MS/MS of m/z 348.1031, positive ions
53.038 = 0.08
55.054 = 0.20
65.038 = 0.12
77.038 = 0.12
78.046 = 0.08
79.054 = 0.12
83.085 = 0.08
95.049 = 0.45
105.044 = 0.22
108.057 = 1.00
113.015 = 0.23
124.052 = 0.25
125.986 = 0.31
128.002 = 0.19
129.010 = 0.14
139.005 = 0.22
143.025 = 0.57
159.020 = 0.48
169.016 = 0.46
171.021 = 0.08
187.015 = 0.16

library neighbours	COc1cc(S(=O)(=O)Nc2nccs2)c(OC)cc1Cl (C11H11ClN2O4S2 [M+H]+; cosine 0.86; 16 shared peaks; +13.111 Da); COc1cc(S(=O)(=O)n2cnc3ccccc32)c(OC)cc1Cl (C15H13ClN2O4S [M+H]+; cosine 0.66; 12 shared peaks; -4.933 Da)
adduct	[M+H]+
neutral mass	347.0958
candidate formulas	C15H22ClNO4S (0.0 ppm), C14H14FN7OS (-1.8 ppm), C8H13F4N7O4 (-2.0 ppm), C16H18ClN5S (-3.8 ppm); 42 CHNOPSFCl formulas within 5 ppm
formula	C15H22ClNO4S
groups	methoxy, sulfonamide, benzene ring, aryl chloride
smiles	COc1cc(S(=O)(=O)N(C)C2CCCCC2)c(OC)cc1Cl
name	4-chloro-N-cyclohexyl-2,5-dimethoxy-N-methylbenzenesulfonamide
instrument	Orbitrap ID-X
collision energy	NCE 60%
